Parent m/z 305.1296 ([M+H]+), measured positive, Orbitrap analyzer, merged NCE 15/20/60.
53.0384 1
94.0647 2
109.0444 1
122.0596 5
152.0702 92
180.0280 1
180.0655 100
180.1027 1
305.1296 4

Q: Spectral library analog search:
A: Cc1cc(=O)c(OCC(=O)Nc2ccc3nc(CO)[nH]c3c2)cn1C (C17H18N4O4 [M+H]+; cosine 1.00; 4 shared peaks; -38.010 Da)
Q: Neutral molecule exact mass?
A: 304.1223
Q: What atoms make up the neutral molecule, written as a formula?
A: C16H17FN2O3
Q: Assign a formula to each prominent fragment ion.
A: 180.0655 C9H10NO3+; 152.0702 C8H10NO2+; 122.0596 C7H8NO+
Q: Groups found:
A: amide; benzene ring; pyridine; aryl fluoride
Q: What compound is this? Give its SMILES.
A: Cc1c(OCC(=O)NCc2ccccc2F)c(=O)ccn1C
Q: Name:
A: 2-((1,2-dimethyl-4-oxo-1,4-dihydropyridin-3-yl)oxy)-N-(2-fluorobenzyl)acetamide
